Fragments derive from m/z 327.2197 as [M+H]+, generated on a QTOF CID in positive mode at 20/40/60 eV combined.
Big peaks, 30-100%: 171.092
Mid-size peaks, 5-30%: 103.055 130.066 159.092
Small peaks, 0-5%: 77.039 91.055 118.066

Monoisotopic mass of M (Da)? 326.2107. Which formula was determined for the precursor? C19H27N4O+. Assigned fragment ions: 171.092 C11H11N2+; 159.092 C10H11N2+; 91.055 C7H7+. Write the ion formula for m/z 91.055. C7H7+. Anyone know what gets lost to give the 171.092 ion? C8H16N2O. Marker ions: 77.039 = phenyl. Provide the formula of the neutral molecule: C19H26N4O. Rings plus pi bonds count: 9. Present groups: secondary amine, tertiary amine, benzene ring, morpholine, pyrrolidine, imidazole. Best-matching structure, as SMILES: Cc1ncc(CNCC2CN3CCCC3CO2)n1-c1ccccc1.
